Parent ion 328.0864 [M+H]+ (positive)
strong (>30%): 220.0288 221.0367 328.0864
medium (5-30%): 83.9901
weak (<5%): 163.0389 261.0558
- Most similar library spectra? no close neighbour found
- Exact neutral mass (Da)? 327.0790
- Possible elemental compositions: C15H13N5O2S (+0.4 ppm), C10H16F3N5S2 (-2.4 ppm), C9H19Cl2N7S (-2.6 ppm), C8H16F3NO9 (+4.3 ppm), C14H17NO6S (+4.5 ppm); 36 CHNOPSFCl formulas within 5 ppm
- Deduce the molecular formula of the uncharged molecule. C15H13N5O2S
- Assigned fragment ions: 220.0288 C8H6N5OS+
- Loss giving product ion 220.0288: C7H8O
- Degrees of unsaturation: 12
- Which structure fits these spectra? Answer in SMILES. Cc1ccc(OCc2nnc3sc(-c4cc(C)on4)nn23)cc1
- Instrument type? Orbitrap ID-X
- Collision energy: NCE 20
